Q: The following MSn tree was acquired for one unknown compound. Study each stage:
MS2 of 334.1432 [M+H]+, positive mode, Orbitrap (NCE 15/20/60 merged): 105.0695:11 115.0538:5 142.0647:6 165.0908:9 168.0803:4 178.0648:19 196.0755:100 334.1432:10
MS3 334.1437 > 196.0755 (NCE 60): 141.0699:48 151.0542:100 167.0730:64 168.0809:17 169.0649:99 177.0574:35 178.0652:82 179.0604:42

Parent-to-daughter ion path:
C21H20NO3+ -(C8H10O2)-> C13H10NO+
Question: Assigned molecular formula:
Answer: C21H19NO3
Question: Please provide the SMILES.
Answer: COc1ccc(C2CC(=O)Nc3ccc4ccccc4c32)c(OC)c1
